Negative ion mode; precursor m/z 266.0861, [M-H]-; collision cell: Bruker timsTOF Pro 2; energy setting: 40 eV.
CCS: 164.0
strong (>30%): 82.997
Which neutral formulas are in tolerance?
C13H17NO3S (+1.7 ppm), C8H12F3N5O2 (-3.5 ppm), C9H16F2N3O2P (-5.4 ppm); 16 CHNOPSFCl formulas within 10 ppm
Best-fit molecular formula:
C13H17NO3S
Major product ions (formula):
82.997 C4H3S-
Which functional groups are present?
carboxylic acid, amide, thiophene
Structural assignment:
C1CCC(NC(=O)c2cccs2)C(CC(=O)O)C1
Which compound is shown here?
2-[(1S,2S)-2-(thiophene-2-amido)cyclohexyl]acetic acid
